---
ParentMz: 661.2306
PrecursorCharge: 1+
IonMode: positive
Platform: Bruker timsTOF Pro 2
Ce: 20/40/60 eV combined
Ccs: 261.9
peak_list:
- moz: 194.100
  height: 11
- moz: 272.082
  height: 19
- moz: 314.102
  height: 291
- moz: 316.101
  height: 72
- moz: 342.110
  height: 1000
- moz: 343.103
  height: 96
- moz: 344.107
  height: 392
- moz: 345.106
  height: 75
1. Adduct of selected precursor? [2M+Na]+
2. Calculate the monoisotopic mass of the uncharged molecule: 319.1200
3. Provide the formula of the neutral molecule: C15H18ClN5O
4. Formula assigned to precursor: C30H36Cl2N10NaO2+
5. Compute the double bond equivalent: 9
6. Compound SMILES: c1(C2CC2C(=O)NC(CCC)c2nnn[nH]2)cccc(Cl)c1
